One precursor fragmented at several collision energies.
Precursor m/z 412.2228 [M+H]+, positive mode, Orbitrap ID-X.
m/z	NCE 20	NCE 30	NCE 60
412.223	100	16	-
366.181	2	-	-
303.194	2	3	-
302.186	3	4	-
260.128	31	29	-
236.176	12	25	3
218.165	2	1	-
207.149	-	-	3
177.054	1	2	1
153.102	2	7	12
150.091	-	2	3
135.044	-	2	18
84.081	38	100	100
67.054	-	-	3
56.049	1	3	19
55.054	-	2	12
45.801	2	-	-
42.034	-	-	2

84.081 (C5H10N+) becomes the base peak at high energy, while 412.223 (C23H30N3O4+) holds that role at low energy.
- Annotated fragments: 260.128 C15H18NO3+; 236.176 C13H22N3O+; 153.102 C8H13N2O+; 135.044 C8H7O2+; 84.081 C5H10N+; 56.049 C3H6N+; 55.054 C4H7+
- Elemental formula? C23H29N3O4
- Structure, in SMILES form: CC(C)(C)c1ccc(OCC2CCN(C(=O)CC3COc4ccccc4O3)C2)nn1
